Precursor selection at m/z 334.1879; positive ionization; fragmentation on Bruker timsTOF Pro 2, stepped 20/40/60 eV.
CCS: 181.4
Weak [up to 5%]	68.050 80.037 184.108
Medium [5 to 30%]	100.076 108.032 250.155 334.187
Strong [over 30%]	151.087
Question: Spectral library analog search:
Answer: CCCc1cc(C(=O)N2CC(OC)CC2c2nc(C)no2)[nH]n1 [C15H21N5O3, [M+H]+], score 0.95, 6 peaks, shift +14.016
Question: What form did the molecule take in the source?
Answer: [M+H]+
Question: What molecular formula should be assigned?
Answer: C16H23N5O3
Question: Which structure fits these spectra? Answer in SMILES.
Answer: COC1CC(c2nc(C)no2)N(C(=O)c2cc(CC(C)C)n[nH]2)C1
